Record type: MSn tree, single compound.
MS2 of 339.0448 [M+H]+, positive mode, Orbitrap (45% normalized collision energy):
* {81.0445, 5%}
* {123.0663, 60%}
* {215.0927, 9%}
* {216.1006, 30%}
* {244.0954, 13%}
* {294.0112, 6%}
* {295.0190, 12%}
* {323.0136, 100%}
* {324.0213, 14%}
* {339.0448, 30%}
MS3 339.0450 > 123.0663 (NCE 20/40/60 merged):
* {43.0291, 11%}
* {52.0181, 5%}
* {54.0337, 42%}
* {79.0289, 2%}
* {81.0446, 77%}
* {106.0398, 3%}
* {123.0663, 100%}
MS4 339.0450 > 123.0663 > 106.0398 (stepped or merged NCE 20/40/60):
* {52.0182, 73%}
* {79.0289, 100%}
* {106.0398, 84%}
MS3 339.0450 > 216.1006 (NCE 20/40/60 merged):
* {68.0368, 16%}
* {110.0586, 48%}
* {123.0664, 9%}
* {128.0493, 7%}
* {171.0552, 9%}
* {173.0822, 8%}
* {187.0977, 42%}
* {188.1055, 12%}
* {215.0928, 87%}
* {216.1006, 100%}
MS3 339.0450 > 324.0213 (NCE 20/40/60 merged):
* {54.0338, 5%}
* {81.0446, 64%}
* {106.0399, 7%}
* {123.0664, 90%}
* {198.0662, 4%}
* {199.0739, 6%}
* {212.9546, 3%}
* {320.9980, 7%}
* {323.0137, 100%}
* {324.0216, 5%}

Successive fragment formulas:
C13H16BrN4O2+ -(C8H9BrO2)-> C5H7N4+ -(H3N)-> C5H4N3+
C13H16BrN4O2+ -(C2H4BrO)-> C11H12N4O+
C13H16BrN4O2+ -(CH3)-> C12H13BrN4O2+
Question: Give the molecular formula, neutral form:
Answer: C13H15BrN4O2
Question: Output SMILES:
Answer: COc1cc(Cc2cnc(N)nc2N)cc(Br)c1OC
